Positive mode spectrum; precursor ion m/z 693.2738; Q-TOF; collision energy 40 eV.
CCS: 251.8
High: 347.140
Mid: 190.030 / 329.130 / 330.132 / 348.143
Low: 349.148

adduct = [2M+H]+
precursor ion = C36H39F2N4O8+
formula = C18H19FN2O4
rdbe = 10
smiles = O=C(O)CCC1CCCN(C(=O)c2cc(=O)[nH]c3cc(F)ccc23)C1
